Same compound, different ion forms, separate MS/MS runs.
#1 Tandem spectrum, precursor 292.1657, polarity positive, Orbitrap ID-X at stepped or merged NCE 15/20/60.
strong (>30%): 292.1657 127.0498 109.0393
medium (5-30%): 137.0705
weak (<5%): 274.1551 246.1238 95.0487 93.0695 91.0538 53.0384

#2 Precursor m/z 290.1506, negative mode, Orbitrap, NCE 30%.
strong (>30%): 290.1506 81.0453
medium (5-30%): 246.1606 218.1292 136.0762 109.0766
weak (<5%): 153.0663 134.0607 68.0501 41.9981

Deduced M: 291.1584 from 292.1657 as [M+H]+, 291.1579 from 290.1506 as [M-H]-.
FORMULA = C15H21N3O3
FRAGMENTS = from the [M+H]+ precursor, 137.0705 C7H9N2O+; 109.0393 C5H5N2O+; 93.0695 C7H9+; 53.0384 C4H5+
SMILES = CCn1nc(C)cc1C(=O)N1CCC2(CC1)CC2C(=O)O
